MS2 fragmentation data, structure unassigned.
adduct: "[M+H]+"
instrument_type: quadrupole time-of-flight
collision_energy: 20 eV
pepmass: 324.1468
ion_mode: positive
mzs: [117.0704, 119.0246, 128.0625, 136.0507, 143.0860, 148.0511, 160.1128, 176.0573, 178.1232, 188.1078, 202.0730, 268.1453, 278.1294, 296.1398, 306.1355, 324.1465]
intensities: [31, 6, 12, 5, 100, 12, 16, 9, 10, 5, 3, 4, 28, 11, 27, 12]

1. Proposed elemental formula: C17H17N5O2
2. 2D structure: O=C(NCC1CCC(c2ccccc2)O1)c1ccc2[nH]nnc2n1
